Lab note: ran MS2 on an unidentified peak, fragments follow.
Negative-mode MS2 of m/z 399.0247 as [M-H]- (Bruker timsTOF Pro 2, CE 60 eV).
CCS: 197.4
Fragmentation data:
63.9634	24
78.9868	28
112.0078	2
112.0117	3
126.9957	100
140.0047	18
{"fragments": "140.0047 C5H4N2OS-; 126.9957 C6H4ClO-; 78.9868 CH3O2S-; 63.9634 O2S-", "formula": "C16H17ClN2O4S2", "rdbe": "9", "groups": "amide; benzene ring; thiazole; aryl chloride", "smiles": "Clc1ccc(OCc2nc(C(=O)NC3(C)CCS(=O)(=O)C3)cs2)cc1", "name": "2-[(4-chlorophenoxy)methyl]-N-(3-methyl-1,1-dioxo-1lambda6-thiolan-3-yl)-1,3-thiazole-4-carboxamide"}
